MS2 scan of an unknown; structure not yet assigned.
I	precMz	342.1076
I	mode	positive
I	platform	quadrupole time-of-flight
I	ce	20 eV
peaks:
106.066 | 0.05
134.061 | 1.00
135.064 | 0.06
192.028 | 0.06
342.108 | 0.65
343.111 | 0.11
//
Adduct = [M+H]+
Formula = C18H16FN3OS
Smiles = Cc1ccc(C(=O)NCc2nc(-c3ccccc3F)cs2)c(C)n1
